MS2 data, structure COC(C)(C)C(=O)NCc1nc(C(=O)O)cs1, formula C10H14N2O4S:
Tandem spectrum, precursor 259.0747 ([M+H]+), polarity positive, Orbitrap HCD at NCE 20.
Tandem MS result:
69.034 115
73.065 999
141.996 69
159.022 361
160.007 73
171.023 55
199.054 156
209.038 115
227.049 690
259.075 144
